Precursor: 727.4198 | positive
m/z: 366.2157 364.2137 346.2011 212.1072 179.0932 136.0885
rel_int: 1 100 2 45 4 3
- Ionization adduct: [2M+H]+
- What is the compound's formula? C21H25N5O
- Peak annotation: 364.2137 C21H26N5O+; 212.1072 C14H14NO+; 179.0932 C8H11N4O+; 136.0885 C7H10N3+
- IHD? 12
- Suggested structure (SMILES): n1nc2n(c1CCNC(=O)c1cc(C)n(Cc3ccccc3)c1C)CCC2
- Instrument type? Bruker timsTOF Pro 2
- Collision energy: 40 eV
- CCS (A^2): 264.6
